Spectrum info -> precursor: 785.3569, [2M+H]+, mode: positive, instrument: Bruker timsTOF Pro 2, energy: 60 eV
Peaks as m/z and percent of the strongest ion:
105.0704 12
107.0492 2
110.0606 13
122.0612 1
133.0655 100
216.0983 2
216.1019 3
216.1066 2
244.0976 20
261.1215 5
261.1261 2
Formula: C23H24N2O4
Precursor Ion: C46H49N4O8+
Groups: amide; benzene ring
Name: N-(3,4-dihydro-2H-1-benzopyran-4-yl)-2-{4-[(3,5-dimethyl-1,2-oxazol-4-yl)methoxy]phenyl}acetamide
Smiles: Cc1noc(C)c1COc1ccc(CC(=O)NC2CCOc3ccccc32)cc1
